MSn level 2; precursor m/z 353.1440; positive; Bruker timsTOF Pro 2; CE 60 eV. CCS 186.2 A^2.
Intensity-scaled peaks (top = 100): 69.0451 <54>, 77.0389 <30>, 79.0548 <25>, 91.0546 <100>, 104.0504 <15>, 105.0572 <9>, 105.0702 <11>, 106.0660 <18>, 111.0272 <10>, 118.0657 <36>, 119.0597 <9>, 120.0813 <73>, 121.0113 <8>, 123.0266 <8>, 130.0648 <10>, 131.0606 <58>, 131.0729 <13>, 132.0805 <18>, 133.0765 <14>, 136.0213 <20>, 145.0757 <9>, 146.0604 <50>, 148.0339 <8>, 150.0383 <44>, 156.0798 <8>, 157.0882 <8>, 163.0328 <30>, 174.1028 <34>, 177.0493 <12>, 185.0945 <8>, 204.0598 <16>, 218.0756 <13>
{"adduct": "[M+H]+", "formula": "C19H20N4OS", "name": "N-methyl-2-{[5-methyl-4-(3-methylphenyl)-4H-1,2,4-triazol-3-yl]sulfanyl}-N-phenylacetamide", "smiles": "Cc1cccc(-n2c(C)nnc2SCC(=O)N(C)c2ccccc2)c1"}
